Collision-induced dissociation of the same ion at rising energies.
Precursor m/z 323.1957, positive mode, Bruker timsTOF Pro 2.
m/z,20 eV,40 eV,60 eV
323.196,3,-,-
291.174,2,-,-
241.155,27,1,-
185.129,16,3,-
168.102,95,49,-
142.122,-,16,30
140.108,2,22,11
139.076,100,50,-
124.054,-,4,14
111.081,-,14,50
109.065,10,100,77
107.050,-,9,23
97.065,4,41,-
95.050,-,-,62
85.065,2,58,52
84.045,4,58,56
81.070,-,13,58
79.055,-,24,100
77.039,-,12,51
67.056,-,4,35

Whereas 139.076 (C8H11O2+) is the most intense fragment under gentle conditions, 79.055 (C6H7+) prevails under harsh ones.
adduct	[M+H]+
fragments	241.155 C12H21N2O3+, 185.129 C9H17N2O2+, 168.102 C9H14NO2+, 142.122 C8H16NO+, 140.108 C8H14NO+, 139.076 C8H11O2+, 124.054 C7H8O2+, 111.081 C7H11O+
formula	C17H26N2O4
smiles	COCC(NC(=O)N1CCCOC2CCCC21)c1ccc(C)o1
name	N-[2-methoxy-1-(5-methylfuran-2-yl)ethyl]-octahydro-2H-cyclopenta[b][1,4]oxazepine-5-carboxamide
